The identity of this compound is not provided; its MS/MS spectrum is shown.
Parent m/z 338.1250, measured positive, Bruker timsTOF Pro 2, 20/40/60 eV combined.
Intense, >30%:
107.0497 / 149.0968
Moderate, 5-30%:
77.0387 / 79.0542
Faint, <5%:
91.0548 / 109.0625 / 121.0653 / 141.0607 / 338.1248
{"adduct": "[M+H]+", "precursor_ion": "C17H24NO2S2+", "formula": "C17H23NO2S2", "rdbe": "7", "name": "2-(propan-2-yl)-4-({[2-(propan-2-yloxy)phenyl]methanesulfinyl}methyl)-1,3-thiazole", "smiles": "CC(C)Oc1ccccc1CS(=O)Cc1csc(C(C)C)n1"}
